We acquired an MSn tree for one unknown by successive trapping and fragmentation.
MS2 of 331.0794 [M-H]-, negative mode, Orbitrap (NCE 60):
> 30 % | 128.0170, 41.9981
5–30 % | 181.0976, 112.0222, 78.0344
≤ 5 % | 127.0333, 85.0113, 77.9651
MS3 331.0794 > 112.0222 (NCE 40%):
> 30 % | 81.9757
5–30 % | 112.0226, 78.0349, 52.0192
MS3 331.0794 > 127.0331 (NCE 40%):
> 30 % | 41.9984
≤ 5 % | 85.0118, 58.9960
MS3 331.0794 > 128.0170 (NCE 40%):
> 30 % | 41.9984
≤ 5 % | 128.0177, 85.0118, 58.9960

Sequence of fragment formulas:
C13H19N2O4S2- -(C8H13NO4S)-> C5H6NS-
C13H19N2O4S2- -(C8H13NO3S)-> C5H6NOS-
Suggest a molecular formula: C13H20N2O4S2
Molecular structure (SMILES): c1(C)nc(S(=O)(=O)NC(=O)CCC2CCOCC2)sc1C
